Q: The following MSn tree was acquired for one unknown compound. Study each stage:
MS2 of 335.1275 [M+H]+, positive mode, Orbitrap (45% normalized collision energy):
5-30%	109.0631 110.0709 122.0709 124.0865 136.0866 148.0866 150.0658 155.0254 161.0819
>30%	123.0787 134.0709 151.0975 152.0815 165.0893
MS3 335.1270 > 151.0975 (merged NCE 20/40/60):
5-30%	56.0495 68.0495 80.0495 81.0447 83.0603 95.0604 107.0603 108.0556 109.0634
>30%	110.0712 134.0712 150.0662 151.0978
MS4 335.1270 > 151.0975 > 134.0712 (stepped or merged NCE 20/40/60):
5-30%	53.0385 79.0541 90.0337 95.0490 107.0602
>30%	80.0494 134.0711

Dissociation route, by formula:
C16H20ClN4O2+ -(C9H9ClO2)-> C7H11N4+ -(H3N)-> C7H8N3+
MolecularFormula:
C16H19ClN4O2
SMILES:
Cc1cc(Cl)ccc1OCC(=O)Nc1cn[nH]c1C1CCNC1
